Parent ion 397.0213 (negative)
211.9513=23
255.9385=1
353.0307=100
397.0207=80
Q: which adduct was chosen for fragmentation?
[M-H]-
So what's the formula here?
C16H16BrFN2O4
What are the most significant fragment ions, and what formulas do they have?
353.0307 C15H15BrFN2O2-, 211.9513 C8H4BrFN-
Proposed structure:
O=C(O)CN(C(=O)c1cc2c(F)cc(Br)cc2[nH]1)C1CCOCC1
Instrument:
Bruker timsTOF Pro 2
CE:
20 eV
Collision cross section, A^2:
182.3
